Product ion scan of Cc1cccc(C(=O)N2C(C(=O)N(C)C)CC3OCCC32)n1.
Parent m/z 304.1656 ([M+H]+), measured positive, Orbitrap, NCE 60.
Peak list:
strong (>30%): 110.0604
medium (5-30%): 92.0498 133.0764 138.0555
